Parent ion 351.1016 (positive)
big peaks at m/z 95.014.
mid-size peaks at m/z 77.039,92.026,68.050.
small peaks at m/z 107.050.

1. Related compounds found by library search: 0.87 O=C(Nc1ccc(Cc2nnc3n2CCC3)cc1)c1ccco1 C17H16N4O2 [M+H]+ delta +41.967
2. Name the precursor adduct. [M+H]+
3. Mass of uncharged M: 350.0936
4. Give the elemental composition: C16H18N2O5S
5. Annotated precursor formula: C16H19N2O5S+
6. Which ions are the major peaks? 95.014 C5H3O2+; 92.026 C6H4O+; 77.039 C6H5+
7. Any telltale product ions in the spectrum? 77.039 = phenyl
8. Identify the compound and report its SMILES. C1CN(S(=O)(=O)c2cccc(OC)c2)CCN1C(=O)c1ccco1
9. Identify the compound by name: 1-(furan-2-carbonyl)-4-(3-methoxybenzenesulfonyl)piperazine
10. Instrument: Bruker timsTOF Pro 2
11. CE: 60 eV
12. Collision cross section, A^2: 178.7
